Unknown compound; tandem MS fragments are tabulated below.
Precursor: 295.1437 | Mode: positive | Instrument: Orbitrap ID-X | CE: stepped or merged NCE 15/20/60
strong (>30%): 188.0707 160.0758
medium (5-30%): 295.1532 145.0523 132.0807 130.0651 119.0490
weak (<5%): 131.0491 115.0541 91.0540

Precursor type [M+H]+; M(neutral) = 295.1437 - 1.0073 = 294.1364 Da.
Formula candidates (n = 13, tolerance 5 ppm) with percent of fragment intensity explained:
C8H16F2N8O2 0.0 ppm, 97%
C18H18N2O2 -1.4 ppm, 100%
C9H20FN6O2P -1.8 ppm, 83%
C11H15FN8O +3.9 ppm, 55%
C18H18N2O2 (-1.4 ppm, RDBE 11) gives the best fit to the product ions.
Annotated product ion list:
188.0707 C11H10NO2+, loss of C7H9N
160.0758 C10H10NO+, loss of C8H9NO
145.0523 C9H7NO+, loss of C9H12NO
132.0807 C9H10N+, loss of C9H9NO2
130.0651 C9H8N+, loss of C9H11NO2
119.0490 C8H7O+, loss of C10H12N2O
91.0540 C7H7+, loss of C11H12N2O2; benzyl/tropylium
What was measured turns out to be O=C(CN1CCc2ccccc2C1=O)NCc1ccccc1, i.e. C18H18N2O2.
